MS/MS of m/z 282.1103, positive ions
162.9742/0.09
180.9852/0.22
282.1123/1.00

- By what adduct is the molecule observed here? [M+Na]+
- Formulas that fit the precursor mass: C6H19FN5O3P (+0.5 ppm), C15H17NO3 (+0.9 ppm), C8H17N7OS (-1.7 ppm), C10H20F3NOS (-2.7 ppm), C12H18FNO4 (-3.5 ppm); 9 CHNOPSFCl formulas within 5 ppm
- Deduce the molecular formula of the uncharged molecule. C15H17NO3
- Which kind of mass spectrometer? Orbitrap ID-X
- CE: NCE 20
